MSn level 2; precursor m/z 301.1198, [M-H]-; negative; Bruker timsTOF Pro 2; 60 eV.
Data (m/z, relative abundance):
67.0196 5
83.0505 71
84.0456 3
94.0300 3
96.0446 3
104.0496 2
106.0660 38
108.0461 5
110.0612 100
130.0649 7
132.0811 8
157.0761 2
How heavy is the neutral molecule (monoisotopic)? 302.1267. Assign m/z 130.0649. C9H8N-. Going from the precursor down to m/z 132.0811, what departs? C7H7NO4. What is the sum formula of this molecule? C16H18N2O4. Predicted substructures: carboxylic acid; amide; lactam; benzene ring. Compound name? 2-{[1-(4-methylphenyl)-2-oxopyrrolidin-3-yl]carbamoyl}cyclopropane-1-carboxylic acid. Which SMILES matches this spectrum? Cc1ccc(N2CCC(NC(=O)C3CC3C(=O)O)C2=O)cc1.
